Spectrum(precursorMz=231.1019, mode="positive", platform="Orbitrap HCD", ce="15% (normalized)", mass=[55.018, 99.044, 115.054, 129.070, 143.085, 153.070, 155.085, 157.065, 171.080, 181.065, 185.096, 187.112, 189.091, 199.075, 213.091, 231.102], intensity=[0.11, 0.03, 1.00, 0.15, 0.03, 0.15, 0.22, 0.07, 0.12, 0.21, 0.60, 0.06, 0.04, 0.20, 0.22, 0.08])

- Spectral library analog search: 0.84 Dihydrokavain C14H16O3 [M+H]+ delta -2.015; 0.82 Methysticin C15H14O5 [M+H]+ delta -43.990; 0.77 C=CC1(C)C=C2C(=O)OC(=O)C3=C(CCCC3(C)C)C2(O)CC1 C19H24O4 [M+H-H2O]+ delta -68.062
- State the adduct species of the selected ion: [M+H]+
- Neutral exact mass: 230.0943
- State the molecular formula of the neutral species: C14H14O3
- Peak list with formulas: 213.091 C14H13O2+; 199.075 C13H11O2+; 185.096 C13H13O+; 181.065 C13H9O+; 155.085 C12H11+; 153.070 C12H9+; 129.070 C10H9+; 115.054 C9H7+
- Losses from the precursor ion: H2O (water) to 213.091, CH4O (methanol) to 199.075, CH2O2 (formic acid (or H2O + CO)) to 185.096
- Any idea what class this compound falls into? Phenylpropanoids and polyketides / Kavalactones
- Resolved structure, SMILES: COC1=CC(=O)OC(C=Cc2ccccc2)C1
- Chemical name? Kawain
- Taxonomic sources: Piper methysticum, Piper majusculum, Piper peltatum, Piper longum and 2 more
